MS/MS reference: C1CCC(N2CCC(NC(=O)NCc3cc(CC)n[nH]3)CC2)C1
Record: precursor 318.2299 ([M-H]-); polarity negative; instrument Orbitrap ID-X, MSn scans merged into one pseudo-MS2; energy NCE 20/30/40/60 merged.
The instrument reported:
mz,intensity
40.0192,30
65.0144,2
95.0614,70
108.0695,2
124.0878,100
318.2296,4
